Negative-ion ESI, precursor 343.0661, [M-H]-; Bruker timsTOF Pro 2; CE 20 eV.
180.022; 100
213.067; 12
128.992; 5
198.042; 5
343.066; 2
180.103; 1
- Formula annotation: C18H14ClFN2O2
- Assign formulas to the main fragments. 213.067 C12H9N2O2-; 198.042 C11H6N2O2-; 180.022 C9H7ClNO-; 128.992 C6H3ClF-
- Structural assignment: C#Cc1cccc(NC(=O)CN(C)C(=O)c2ccc(Cl)cc2F)c1
